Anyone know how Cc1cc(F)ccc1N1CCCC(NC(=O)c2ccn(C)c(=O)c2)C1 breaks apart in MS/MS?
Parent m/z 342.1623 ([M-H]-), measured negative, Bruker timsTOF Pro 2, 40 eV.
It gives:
- > 30 %: 108.0457 [C6H6NO-], 80.0516
- 5–30 %: 124.0568 [C7H7FN-]
Collision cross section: 189.9
